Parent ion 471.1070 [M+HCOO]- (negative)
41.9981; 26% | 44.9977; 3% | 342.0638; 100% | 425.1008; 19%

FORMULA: C21H19ClN4O4
FRAGMENTS: 425.1008 C21H18ClN4O4-; 342.0638 C17H13ClN3O3-; 41.9981 CNO-
NEUTRAL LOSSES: CH2O2 (formic acid from the adduct) to 425.1008
DIAGNOSTIC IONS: 41.9981 = cyanate
RDBE: 14
CLASS: Quinolines and derivatives / Quinoline carboxamides
SMILES: c1(Cl)cc(Oc2ccnc3cc(OC)c(C(N)=O)cc23)ccc1NC(=O)NC1CC1
NAME: Lenvatinib
INSTRUMENT: Orbitrap ID-X, MSn scans merged into one pseudo-MS2
COLLISION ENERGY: NCE 15/20/40/60 merged
